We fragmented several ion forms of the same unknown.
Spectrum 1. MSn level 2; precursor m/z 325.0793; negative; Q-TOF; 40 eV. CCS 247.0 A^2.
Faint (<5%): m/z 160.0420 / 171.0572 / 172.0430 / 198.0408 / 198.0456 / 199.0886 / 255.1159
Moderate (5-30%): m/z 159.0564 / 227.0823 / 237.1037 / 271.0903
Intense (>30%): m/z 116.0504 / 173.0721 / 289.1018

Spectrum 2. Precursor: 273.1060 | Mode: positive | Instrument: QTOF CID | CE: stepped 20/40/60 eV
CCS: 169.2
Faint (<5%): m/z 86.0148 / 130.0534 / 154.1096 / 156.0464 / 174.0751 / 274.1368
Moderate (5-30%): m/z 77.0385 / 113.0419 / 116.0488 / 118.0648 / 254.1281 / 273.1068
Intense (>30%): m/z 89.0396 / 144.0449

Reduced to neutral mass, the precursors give 290.1099 from 325.0793 as [M+Cl]-, 290.1093 from 273.1060 as [M+H-H2O]+.
Molecular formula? C15H18N2O2S. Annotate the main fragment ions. from the [M+H-H2O]+ precursor, 144.0449 C9H6NO+; 118.0648 C8H8N+; 116.0488 C8H6N+; 113.0419 C6H9S+; 77.0385 C6H5+. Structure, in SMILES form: O=C(NCC1(O)CCSCC1)c1cc2ccccc2[nH]1.
